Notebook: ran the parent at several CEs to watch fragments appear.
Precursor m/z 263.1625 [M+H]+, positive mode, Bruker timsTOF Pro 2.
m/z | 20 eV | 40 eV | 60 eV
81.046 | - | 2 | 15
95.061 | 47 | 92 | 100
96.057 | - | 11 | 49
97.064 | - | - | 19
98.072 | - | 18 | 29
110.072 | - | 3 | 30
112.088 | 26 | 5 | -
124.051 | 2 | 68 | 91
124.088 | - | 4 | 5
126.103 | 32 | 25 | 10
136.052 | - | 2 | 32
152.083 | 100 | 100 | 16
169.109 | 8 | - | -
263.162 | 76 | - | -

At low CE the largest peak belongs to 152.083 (C7H10N3O+); by high CE, 95.061 (C5H7N2+) is largest.
FORMULA	C12H18N6O
SMILES	CCc1cc(NC(=O)NCCc2cn[nH]c2)nn1C
